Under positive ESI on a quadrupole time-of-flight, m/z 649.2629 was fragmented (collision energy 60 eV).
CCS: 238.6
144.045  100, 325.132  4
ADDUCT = [2M+H]+
FORMULA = C19H17FN2O2
PRECURSOR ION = C38H35F2N4O4+
FRAGMENTS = 144.045 C9H6NO+
SMILES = N#CCc1cccc(C(=O)N2CC(O)CC2c2cccc(F)c2)c1
